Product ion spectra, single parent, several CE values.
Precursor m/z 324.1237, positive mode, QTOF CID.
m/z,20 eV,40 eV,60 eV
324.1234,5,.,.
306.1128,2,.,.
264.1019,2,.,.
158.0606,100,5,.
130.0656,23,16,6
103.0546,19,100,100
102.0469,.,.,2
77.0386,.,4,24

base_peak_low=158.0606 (C10H8NO+); base_peak_high=103.0546 (C8H7+)
- What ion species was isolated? [M+H]+
- Which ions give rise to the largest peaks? 158.0606 C10H8NO+; 130.0656 C9H8N+; 103.0546 C8H7+; 77.0386 C6H5+
- Write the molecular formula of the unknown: C19H17NO4
- Compound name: 3-{4-[(2-phenyl-1,3-oxazol-4-yl)methoxy]phenyl}propanoic acid
- Assigned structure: O=C(O)CCc1ccc(OCc2coc(-c3ccccc3)n2)cc1
